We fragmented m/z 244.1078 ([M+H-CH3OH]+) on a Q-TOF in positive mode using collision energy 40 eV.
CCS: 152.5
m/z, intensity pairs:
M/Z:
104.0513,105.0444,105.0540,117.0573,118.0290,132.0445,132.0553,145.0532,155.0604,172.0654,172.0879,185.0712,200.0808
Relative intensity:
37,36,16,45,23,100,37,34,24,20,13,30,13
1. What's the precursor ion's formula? C13H14N3O2+
2. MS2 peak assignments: 185.0712 C11H9N2O+; 155.0604 C10H7N2+; 145.0532 C9H7NO+; 132.0445 C8H6NO+; 118.0290 C7H4NO+; 117.0573 C8H7N+; 105.0444 C6H5N2+; 104.0513 C7H6N+
3. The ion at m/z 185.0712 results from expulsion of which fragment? C2H5NO
4. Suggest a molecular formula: C14H17N3O3
5. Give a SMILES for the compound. COCc1nc2cc(NC3CCN(C)C3=O)ccc2o1
